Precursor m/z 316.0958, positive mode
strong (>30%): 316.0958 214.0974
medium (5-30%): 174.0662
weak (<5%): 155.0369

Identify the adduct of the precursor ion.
[M+H]+
Molecule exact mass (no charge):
315.0887
Formulas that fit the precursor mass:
C15H14ClN5O (-0.5 ppm), C11H15FN5O3P (-3.6 ppm), C11H20F2NO3PS (+5.0 ppm); 28 CHNOPSFCl formulas within 5 ppm
Molecular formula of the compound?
C15H14ClN5O
Assigned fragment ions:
214.0974 C12H12N3O+, 174.0662 C9H8N3O+
What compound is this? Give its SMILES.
O=c1cc(N2CC(Cn3cc(Cl)cn3)C2)nc2ccccn12
Instrument:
Orbitrap ID-X
CE:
20% (normalized)
